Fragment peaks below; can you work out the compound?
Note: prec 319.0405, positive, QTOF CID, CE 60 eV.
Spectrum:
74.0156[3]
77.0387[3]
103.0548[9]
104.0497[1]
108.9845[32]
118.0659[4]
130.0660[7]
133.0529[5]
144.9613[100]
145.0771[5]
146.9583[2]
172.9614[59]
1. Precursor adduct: [M+H]+
2. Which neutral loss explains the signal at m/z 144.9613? C10H10N2O
3. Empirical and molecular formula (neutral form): C16H12Cl2N2O
4. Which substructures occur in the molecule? amide, benzene ring, indole, aryl chloride
5. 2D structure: Cc1cc2cc(NC(=O)c3cc(Cl)ccc3Cl)ccc2[nH]1
